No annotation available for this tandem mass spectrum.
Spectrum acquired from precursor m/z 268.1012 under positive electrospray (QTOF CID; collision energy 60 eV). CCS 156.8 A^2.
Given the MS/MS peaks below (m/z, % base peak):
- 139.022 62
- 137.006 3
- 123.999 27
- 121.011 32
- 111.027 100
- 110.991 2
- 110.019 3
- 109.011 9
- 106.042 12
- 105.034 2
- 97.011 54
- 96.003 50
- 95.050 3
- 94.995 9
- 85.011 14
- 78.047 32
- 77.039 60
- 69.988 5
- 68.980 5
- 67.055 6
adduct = [M+H]+
neutral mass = 267.0929
formula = C13H17NO3S
smiles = CCc1ccsc1C(=O)N1CCC(C)(C(=O)O)C1
